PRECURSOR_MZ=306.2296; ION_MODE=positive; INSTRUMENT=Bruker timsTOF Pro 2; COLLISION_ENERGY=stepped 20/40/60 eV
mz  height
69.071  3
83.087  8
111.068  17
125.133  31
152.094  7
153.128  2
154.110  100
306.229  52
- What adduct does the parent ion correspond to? [M+H]+
- What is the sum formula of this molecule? C16H27N5O
- Interpreted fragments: 154.110 C6H12N5+; 125.133 C9H17+; 111.068 C4H7N4+
- how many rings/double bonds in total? 6
- Annotated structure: CC1CC(C(=O)N2CCN(c3nc[nH]n3)CC2)CC(C)(C)C1
